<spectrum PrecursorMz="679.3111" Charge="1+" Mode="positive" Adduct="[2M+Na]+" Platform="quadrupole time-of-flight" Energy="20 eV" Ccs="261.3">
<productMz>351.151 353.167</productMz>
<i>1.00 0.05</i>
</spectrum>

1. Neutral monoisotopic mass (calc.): 328.1598
2. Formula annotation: C16H22F2N2O3
3. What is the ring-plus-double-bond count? 6
